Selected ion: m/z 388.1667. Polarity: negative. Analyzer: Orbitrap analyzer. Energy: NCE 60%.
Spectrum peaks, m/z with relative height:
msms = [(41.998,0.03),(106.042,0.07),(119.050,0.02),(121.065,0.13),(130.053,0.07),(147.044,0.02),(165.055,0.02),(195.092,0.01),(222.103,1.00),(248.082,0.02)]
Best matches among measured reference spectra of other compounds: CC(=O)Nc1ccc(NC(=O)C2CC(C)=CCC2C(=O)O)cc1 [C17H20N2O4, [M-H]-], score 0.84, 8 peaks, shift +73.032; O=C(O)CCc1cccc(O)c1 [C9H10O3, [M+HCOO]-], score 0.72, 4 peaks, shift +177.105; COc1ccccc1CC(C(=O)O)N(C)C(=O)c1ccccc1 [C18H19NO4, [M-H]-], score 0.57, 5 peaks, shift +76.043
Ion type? [M-H]-
Elemental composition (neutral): C23H23N3O3
The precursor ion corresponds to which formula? C23H22N3O3-
Structural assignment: C1(C(=O)Nc2ccc(-c3cn4cccc(C)c4n3)cc2)CC(C)=CCC1C(=O)O
